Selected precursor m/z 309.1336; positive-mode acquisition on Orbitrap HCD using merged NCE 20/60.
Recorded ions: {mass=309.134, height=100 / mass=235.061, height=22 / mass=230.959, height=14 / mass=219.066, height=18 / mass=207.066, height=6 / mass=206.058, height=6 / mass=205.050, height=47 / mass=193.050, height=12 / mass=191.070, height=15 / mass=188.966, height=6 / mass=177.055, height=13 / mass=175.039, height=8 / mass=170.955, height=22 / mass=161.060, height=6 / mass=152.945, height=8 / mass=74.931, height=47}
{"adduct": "[M+H]+", "formula": "C16H20O6", "fragments": "235.061 C12H11O5+, 219.066 C12H11O4+, 206.058 C11H10O4+, 205.050 C11H9O4+, 193.050 C10H9O4+, 191.070 C11H11O3+, 177.055 C10H9O3+, 175.039 C10H7O3+", "class": "Coumarins and derivatives", "np_class": "Shikimates and Phenylpropanoids / Coumarins", "smiles": "COc1cc2oc(=O)ccc2c(OC)c1CC(O)C(C)(C)O", "name": "Toddalolactone", "main_genus": "Toddalia"}
